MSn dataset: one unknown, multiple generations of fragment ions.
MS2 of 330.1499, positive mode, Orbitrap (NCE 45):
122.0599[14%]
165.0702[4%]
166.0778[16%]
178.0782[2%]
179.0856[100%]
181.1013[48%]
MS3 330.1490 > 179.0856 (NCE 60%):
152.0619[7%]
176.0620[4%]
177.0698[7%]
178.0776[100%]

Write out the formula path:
C22H20NO2+ -(C8H9NO2)-> C14H11+
1. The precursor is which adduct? [M+H]+
2. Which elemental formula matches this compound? C22H19NO2
3. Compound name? N-(4-methoxyphenyl)-9-methyl-9H-fluorene-9-carboxamide
4. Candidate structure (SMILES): COc1ccc(NC(=O)C2(C)c3ccccc3-c3ccccc32)cc1
